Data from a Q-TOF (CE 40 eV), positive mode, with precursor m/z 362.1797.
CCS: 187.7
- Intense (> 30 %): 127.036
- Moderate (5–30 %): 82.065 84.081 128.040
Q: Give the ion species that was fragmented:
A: [M+H]+
Q: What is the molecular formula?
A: C18H21F2N5O
Q: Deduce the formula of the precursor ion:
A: C18H22F2N5O+
Q: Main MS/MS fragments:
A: 127.036 C7H5F2+; 84.081 C5H10N+; 82.065 C5H8N+
Q: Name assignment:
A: N-cyclopropyl-N-[(2,4-difluorophenyl)methyl]-1-(piperidin-4-yl)-1H-1,2,3-triazole-4-carboxamide
Q: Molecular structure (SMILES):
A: O=C(c1cn(C2CCNCC2)nn1)N(Cc1ccc(F)cc1F)C1CC1
